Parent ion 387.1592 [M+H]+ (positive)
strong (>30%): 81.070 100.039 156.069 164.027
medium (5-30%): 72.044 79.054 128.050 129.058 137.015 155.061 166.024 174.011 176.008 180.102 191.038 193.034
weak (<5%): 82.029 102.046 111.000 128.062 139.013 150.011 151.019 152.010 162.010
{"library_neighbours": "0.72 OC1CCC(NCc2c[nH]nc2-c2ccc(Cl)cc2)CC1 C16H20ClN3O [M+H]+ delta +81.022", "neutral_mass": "386.1510", "formula": "C20H23ClN4O2", "smiles": "O=C1CCC(=O)N1C1CCC(NCc2c[nH]nc2-c2cccc(Cl)c2)CC1", "instrument": "Bruker timsTOF Pro 2", "collision_energy": "60 eV", "ccs": "191.4"}
